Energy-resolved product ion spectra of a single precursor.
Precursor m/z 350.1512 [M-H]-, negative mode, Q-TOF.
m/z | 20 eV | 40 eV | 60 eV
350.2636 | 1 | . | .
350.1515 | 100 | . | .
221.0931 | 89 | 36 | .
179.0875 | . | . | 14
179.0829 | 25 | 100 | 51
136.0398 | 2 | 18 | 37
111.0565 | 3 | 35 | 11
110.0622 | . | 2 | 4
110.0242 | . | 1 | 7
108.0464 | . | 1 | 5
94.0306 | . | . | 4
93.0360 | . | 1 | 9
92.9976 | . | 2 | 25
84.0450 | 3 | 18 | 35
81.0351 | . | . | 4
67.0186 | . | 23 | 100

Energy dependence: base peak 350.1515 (C20H20N3O3-) at low CE -> 67.0186 (C4H3O-) at high CE.
1. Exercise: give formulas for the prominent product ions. 221.0931 C11H13N2O3-; 179.0829 C9H11N2O2-; 136.0398 C7H6NO2-; 111.0565 C5H7N2O-; 92.9976 C5HO2-; 84.0450 C4H6NO-; 67.0186 C4H3O-
2. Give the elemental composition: C20H21N3O3
3. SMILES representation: O=C(CCc1c[nH]c2ccccc12)N1CCN(C(=O)c2ccco2)CC1
